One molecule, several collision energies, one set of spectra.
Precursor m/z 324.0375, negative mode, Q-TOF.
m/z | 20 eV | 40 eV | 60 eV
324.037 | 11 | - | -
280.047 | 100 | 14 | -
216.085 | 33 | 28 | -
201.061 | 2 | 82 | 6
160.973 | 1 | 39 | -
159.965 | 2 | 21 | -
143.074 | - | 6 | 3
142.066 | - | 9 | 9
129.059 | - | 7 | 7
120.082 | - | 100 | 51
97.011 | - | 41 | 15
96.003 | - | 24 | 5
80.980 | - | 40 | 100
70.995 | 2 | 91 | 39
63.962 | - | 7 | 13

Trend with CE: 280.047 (C13H14NO2S2-) dominant early, 80.980 (C4HS-) dominant late.
Give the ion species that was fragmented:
[M-H]-
Neutral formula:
C14H15NO4S2
Candidate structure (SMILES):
CCc1ccccc1NS(=O)(=O)c1cc(C)c(C(=O)O)s1
